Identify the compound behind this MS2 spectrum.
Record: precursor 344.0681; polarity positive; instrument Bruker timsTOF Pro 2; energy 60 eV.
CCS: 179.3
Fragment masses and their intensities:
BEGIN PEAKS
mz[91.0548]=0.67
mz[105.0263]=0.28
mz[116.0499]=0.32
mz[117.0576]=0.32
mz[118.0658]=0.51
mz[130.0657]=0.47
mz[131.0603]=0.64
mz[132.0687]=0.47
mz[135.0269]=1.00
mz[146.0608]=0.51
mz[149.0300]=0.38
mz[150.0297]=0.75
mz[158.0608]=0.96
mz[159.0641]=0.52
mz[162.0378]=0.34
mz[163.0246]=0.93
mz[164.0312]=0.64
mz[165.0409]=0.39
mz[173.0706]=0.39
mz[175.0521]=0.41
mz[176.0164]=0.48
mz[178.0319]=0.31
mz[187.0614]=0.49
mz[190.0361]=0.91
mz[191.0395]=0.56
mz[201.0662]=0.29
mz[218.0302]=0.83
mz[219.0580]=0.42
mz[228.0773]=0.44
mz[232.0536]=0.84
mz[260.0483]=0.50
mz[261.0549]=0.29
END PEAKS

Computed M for [M+H]+: 344.0681 - 1.0073 = 343.0608
Formula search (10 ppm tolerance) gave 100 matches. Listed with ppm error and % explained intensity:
C14H12F3N3O2S +1.7 ppm, 100%
C13H11F2N3O6 -2.2 ppm, 100%
C12H9N9O2S +2.4 ppm, 100%
Although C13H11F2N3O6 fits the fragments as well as C14H12F3N3O2S does, the formula is C14H12F3N3O2S (+1.7 ppm, RDBE 9).
Identify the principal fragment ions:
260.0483 C12H10N3O2S+, loss of C2H3F3
232.0536 C11H10N3OS+, loss of C3H3F3O
219.0580 C11H11N2OS+, loss of C3H2F3NO
117.0576 C8H7N+, loss of C6H6F3N2O2S
116.0499 C8H6N+, loss of C6H7F3N2O2S
Bond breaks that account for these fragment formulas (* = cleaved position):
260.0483 *Nc1nc(-c2ccc3c(c2)NC(=O)CO3)c(C)s1
Assigned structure O1CC(=O)Nc2cc(-c3nc(NCC(F)(F)F)sc3C)ccc21; molecular formula C14H12F3N3O2S.
